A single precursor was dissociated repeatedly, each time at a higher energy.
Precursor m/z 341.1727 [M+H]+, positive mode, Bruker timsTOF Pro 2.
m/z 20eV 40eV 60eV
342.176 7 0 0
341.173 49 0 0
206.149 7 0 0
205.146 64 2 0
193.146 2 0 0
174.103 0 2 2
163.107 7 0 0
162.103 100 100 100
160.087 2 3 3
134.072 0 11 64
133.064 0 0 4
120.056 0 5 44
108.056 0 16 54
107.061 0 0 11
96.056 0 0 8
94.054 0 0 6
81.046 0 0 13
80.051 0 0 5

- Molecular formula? C17H20N6O2
- Putative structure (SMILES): CN(Cc1nc(-c2ccoc2)no1)C1CCCN(c2cccnn2)C1
